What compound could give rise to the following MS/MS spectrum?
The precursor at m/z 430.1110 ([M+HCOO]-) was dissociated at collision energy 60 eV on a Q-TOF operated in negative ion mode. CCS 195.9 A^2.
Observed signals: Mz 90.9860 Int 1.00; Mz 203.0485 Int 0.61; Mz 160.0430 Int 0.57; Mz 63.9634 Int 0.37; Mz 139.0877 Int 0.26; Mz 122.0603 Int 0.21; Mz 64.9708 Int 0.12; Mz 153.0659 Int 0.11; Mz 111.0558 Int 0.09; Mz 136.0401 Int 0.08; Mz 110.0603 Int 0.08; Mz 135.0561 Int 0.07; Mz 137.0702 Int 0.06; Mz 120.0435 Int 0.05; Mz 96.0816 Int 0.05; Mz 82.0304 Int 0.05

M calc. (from [M+HCOO]-): 430.1110 - 44.9982 = 385.1128 Da
Mass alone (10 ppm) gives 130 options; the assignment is C16H20FN3O5S, error +5.3 ppm, RDBE 8.
Explained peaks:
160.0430 C6H10NO2S-, loss of C11H11FN2O5
139.0877 C7H11N2O-, loss of C10H10FNO6S
122.0603 C7H8NO-, loss of C10H13FN2O6S
90.9860 C2H3O2S-, loss of C15H18FN3O5
63.9634 O2S-, loss of C17H21FN3O5
The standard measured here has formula C16H20FN3O5S and structure COc1ccc(CNC(=O)N2CC3(C2)C(C(N)=O)CCS3(=O)=O)c(F)c1.
